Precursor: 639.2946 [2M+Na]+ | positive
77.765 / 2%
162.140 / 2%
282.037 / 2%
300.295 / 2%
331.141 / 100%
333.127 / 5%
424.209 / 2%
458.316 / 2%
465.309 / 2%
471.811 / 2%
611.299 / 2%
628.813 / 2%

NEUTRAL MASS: 308.1525
FORMULA: C19H20N2O2
FRAGMENTS: 331.141 C19H20N2NaO2+
SMILES: C(=O)(C1C2Cc3ccccc3C21)N1CCC(c2ncco2)CC1
NAME: 1-{1H,1aH,6H,6aH-cyclopropa[a]indene-1-carbonyl}-4-(1,3-oxazol-2-yl)piperidine
INSTRUMENT: Bruker timsTOF Pro 2
COLLISION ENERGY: 20/40/60 eV combined
CCS: 237.8
